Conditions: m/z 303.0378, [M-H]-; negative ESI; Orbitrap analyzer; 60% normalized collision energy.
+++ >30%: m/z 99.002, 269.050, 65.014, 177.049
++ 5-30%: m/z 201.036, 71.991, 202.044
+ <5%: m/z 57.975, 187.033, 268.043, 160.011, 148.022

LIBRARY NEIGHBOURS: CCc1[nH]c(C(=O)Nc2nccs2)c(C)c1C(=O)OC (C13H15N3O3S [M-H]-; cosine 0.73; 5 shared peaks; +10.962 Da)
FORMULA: C13H12N4OS2
RDBE: 10
GROUPS: amide; pyridine; thiophene; thiazole
SMILES: c12nc(C)cc(C)c1c(N)c(C(=O)Nc1nccs1)s2
